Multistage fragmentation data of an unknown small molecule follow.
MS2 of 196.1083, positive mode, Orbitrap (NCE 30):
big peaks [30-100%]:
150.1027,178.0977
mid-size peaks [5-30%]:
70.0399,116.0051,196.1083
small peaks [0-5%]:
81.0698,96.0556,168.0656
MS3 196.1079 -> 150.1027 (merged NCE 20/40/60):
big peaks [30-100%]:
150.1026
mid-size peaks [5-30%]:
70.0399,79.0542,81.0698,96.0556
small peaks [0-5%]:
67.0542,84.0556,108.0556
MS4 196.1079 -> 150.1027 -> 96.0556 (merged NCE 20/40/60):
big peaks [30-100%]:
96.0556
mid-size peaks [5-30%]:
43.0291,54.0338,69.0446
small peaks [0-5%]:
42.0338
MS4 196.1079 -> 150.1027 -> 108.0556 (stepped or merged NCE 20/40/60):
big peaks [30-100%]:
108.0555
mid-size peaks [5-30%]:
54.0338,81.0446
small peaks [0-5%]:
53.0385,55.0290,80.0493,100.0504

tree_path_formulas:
C9H14N3O2+ -(CH2O2)-> C8H12N3+ -(C4H6)-> C4H6N3+
C9H14N3O2+ -(CH2O2)-> C8H12N3+ -(C3H6)-> C5H6N3+
Ion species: [M+H]+
Formula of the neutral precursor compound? C9H13N3O2
Best-matching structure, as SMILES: O=C(O)C1CCC(c2ncn[nH]2)CC1
